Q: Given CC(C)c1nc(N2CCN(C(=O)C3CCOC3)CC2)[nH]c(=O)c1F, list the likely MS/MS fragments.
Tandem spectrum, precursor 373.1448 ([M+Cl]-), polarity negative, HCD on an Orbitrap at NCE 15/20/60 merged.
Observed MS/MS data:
mz,intensity
41.9980,7
84.0447,19
114.0552,35
170.0725,2
196.0879,33
222.1036,11
239.1302,3
337.1680,100
